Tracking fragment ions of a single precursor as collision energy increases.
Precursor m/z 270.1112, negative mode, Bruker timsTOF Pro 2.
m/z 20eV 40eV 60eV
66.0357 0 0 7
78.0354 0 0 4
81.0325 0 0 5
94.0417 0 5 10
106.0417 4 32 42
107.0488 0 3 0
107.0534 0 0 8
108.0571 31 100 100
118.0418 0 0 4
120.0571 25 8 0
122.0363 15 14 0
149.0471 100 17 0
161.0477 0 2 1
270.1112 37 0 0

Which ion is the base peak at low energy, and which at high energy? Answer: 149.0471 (C6H5N4O-) and 108.0571 (C5H6N3-), respectively.
What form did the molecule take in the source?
[M-H]-
Annotate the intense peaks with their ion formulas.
149.0471 C6H5N4O-, 122.0363 C5H4N3O-, 120.0571 C6H6N3-, 108.0571 C5H6N3-, 106.0417 C5H4N3-
Formula:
C12H13N7O
Candidate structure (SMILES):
c12c(C)noc1ncnc2N1CCCC1c1ncn[nH]1
Best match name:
5-[(2S)-1-{3-methyl-[1,2]oxazolo[5,4-d]pyrimidin-4-yl}pyrrolidin-2-yl]-1H-1,2,4-triazole
